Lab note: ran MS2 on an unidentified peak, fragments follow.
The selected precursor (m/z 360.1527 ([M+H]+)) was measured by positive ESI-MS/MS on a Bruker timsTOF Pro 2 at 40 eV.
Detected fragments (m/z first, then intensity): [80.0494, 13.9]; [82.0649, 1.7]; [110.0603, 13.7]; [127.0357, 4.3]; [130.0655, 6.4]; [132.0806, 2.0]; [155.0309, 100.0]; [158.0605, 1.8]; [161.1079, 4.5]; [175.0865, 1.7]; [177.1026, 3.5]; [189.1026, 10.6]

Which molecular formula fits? C19H19F2N3O2
Propose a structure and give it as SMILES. N(CC1CC(=O)N(C)C1c1ccncc1)C(=O)c1cc(C)c(F)cc1F
